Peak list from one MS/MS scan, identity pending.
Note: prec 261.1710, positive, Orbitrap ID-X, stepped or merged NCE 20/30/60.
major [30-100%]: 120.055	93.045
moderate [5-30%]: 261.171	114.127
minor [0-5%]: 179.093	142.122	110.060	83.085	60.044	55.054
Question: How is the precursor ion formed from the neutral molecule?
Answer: [M+H]+
Question: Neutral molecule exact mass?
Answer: 260.1637
Question: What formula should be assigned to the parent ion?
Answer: C14H21N4O+
Question: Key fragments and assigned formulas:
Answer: 179.093 C8H11N4O+; 120.055 C6H6N3+; 114.127 C7H16N+; 93.045 C5H5N2+; 55.054 C4H7+
Question: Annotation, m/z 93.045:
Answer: C5H5N2+
Question: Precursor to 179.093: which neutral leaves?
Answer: C6H10
Question: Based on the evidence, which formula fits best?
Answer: C14H20N4O
Question: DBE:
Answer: 7
Question: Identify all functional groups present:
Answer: amide, secondary amine, pyrimidine
Question: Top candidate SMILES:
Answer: CN(C(=O)C1NCc2ncncc21)C1CCCCC1
